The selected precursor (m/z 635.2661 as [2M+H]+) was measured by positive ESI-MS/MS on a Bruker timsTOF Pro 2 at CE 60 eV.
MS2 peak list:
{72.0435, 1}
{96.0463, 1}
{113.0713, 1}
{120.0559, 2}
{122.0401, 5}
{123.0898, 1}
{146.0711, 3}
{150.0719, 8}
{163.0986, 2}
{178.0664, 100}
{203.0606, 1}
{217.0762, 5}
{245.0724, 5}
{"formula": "C15H16FN5O2", "smiles": "CN(C)C(=O)c1cn(C2CCN(c3ccccc3F)C2=O)nn1"}
